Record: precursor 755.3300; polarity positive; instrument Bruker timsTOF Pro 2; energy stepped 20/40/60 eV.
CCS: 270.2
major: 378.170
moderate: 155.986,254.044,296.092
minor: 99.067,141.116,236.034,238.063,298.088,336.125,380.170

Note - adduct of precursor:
[2M+H]+
Theoretical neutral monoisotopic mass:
377.1619
Which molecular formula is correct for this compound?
C18H24ClN5O2
Assign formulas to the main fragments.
155.986 C6H3ClNO2+; 99.067 C3H7N4+
Q: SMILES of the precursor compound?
CC(C)n1cnnc1CNC(=O)c1cnc(OC2CCCCC2)c(Cl)c1
